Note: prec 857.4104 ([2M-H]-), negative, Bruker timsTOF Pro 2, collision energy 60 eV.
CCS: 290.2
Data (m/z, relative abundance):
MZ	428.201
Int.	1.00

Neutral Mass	429.2086
Formula	C23H31N3O3S
Rdbe	10
